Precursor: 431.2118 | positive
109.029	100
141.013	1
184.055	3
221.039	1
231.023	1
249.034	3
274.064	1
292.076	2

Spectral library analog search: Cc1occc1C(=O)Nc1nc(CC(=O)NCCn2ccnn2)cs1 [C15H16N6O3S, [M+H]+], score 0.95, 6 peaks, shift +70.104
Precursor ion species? [M+H]+
Possible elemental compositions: C22H30N4O3S (+1.5 ppm), C22H27FN4O4 (+6.7 ppm), C18H26N10OS (+7.8 ppm); 131 CHNOPSFCl formulas within 10 ppm
Write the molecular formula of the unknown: C22H30N4O3S
Write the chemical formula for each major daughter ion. 109.029 C6H5O2+
How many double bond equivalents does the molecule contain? 10
Structure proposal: C1(C(C)(C)C)=CCN(CCNC(=O)Cc2csc(NC(=O)c3ccoc3C)n2)CC1
MS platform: Bruker timsTOF Pro 2
CE: 60 eV
Collision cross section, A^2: 216.6
